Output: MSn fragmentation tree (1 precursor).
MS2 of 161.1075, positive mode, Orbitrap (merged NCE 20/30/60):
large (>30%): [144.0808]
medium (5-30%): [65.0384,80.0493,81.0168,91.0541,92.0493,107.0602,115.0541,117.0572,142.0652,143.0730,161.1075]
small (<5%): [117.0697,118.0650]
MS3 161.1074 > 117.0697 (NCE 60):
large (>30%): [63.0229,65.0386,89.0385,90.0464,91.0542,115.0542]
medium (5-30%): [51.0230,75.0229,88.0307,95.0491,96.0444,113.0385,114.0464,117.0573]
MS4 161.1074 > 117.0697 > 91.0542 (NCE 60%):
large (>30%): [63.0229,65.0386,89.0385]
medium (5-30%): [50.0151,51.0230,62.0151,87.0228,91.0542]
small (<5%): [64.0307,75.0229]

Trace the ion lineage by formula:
C10H13N2+ -(CH4N2)-> C9H9+ -(C2H2)-> C7H7+
- Which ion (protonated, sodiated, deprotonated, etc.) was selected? [M+H]+
- Suggest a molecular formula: C10H12N2
- Biosynthetic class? Alkaloids > Nicotinic acid alkaloids
- Structure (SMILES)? C1=CCC(c2cccnc2)NC1
- Can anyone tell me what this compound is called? Anatabine
